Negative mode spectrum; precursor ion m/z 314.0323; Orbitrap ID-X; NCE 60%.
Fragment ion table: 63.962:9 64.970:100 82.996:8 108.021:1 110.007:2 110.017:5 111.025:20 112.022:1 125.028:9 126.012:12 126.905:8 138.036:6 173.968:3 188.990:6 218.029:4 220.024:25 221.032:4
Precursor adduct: [M-H]-. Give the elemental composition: C13H14FNO3S2. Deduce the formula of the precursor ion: C13H13FNO3S2-. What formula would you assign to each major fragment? 218.029 C8H9FNO3S-; 188.990 C6H4FNO3S-; 111.025 C6H4FO-; 110.017 C6H3FO-; 82.996 C4H3S-; 64.970 HO2S-; 63.962 O2S-. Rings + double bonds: 7. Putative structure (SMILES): CCOc1ccc(S(=O)(=O)NCc2ccsc2)cc1F.
